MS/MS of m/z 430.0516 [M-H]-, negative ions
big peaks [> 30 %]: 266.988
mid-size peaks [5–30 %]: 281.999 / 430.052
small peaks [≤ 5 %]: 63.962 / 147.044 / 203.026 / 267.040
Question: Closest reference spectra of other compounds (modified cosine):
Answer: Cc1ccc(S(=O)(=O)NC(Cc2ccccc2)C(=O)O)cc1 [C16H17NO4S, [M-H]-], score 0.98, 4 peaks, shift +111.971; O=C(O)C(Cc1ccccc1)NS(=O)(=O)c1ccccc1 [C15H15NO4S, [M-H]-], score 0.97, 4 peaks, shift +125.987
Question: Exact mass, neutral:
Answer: 431.0594
Question: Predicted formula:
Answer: C21H18ClNO5S
Question: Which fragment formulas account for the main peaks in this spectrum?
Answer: 281.999 C12H9ClNO3S-, 266.988 C12H8ClO3S-
Question: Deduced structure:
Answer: O=C(O)C(Cc1ccccc1)NS(=O)(=O)c1ccc(Oc2ccccc2Cl)cc1
Question: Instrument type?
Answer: Orbitrap ID-X
Question: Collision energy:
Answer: NCE 30
